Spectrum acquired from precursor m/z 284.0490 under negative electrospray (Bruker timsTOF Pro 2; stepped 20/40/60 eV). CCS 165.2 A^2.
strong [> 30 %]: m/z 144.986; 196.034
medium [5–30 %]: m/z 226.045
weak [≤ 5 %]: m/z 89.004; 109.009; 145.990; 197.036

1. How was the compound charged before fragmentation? [M-H]-
2. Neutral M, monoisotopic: 285.0568
3. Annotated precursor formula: C13H12ClFNO3-
4. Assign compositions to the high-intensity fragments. 226.045 C11H10ClFNO-, 196.034 C10H8ClFN-, 144.986 C6H3ClFO-
5. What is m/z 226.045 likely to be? C11H10ClFNO-
6. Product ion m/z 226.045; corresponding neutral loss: C2H2O2
7. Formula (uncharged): C13H13ClFNO3
8. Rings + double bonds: 7
9. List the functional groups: amide, benzene ring, aryl fluoride, aryl chloride
10. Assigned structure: O=C(COc1ccc(Cl)c(F)c1)NC1C2COCC21
